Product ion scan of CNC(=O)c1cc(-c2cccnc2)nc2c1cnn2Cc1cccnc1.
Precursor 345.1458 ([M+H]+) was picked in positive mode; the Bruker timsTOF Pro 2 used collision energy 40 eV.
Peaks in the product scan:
strong (>30%): 92.0500 [C6H6N+] 210.0666 266.1050 [C14H12N5O+] 286.1093 [C17H12N5+] 314.1044 [C18H12N5O+] 345.1469 [C19H17N6O+]
medium (5-30%): 80.0500 [C5H6N+] 168.0698 182.0717 196.0744 209.0834 [C12H9N4+] 237.0768 [C13H9N4O+] 239.0943 [C13H11N4O+] 258.1028 259.0982
weak (<5%): 155.0614 235.0619 [C13H7N4O+] 287.0940 288.1243 [C17H14N5+]
